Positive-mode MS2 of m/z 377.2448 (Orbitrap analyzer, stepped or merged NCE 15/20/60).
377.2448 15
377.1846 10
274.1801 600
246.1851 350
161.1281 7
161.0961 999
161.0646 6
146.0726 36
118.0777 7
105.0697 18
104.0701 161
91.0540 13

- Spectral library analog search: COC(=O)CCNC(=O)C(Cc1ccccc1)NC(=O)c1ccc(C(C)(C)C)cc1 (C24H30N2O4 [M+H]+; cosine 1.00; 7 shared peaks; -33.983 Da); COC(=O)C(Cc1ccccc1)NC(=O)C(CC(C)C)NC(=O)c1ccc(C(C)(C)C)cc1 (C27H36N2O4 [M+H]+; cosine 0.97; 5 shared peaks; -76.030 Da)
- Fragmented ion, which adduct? [M+H]+
- Which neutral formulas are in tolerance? C14H29F5N6 (+0.4 ppm), C21H32N2O4 (+3.5 ppm), C11H31ClF2N10 (-3.9 ppm), C19H34F2N2OS (+4.1 ppm); 16 CHNOPSFCl formulas within 5 ppm
- Which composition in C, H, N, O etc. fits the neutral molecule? C21H32N2O4
- What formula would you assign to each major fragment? 274.1801 C17H24NO2+, 246.1851 C16H24NO+, 161.0961 C11H13O+
- RDB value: 7
- Structure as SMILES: COC(=O)CCNC(=O)C(CC(C)C)NC(=O)c1ccc(C(C)(C)C)cc1
